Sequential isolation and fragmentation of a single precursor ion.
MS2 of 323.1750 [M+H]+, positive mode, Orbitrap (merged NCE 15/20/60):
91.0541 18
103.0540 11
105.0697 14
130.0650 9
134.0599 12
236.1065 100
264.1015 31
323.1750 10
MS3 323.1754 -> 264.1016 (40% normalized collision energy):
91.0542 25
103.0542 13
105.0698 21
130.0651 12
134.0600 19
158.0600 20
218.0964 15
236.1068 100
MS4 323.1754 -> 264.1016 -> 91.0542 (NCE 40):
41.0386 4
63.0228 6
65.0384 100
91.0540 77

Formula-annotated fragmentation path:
C20H23N2O2+ -(C3H9N)-> C17H14NO2+ -(C10H7NO2)-> C7H7+
What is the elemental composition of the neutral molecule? C20H22N2O2
To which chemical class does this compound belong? Amino acids, peptides, and analogues
Can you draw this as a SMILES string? c1ccccc1CC(C(=O)NC(C)C)N1Cc2ccccc2C1=O
